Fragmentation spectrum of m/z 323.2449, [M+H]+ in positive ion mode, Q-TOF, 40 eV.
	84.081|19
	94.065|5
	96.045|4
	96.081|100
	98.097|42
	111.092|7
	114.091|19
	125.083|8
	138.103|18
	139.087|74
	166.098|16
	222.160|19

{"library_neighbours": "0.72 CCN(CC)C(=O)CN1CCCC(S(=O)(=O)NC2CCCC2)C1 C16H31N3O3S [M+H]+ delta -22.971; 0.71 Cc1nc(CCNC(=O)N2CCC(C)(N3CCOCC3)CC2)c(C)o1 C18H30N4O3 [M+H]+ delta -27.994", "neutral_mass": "322.2369", "candidate_formulas": "C17H30N4O2 (+2.3 ppm), C12H31ClN8 (+5.0 ppm), C16H34O6 (+6.5 ppm), C12H28F2N8 (-8.9 ppm); 11 CHNOPSFCl formulas within 10 ppm", "formula": "C17H30N4O2", "fragments": "222.160 C12H20N3O+; 139.087 C7H11N2O+; 98.097 C6H12N+; 96.081 C6H10N+; 84.081 C5H10N+", "smiles": "CC(C)Cc1noc(CN2CCCC2CN2CCCC2CO)n1"}
